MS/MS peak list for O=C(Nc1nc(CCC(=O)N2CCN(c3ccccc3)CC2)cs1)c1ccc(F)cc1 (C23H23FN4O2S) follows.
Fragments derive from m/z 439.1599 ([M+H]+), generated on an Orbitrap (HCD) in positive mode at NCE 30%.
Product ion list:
mz,intensity
123.024,33
163.123,7
277.044,100
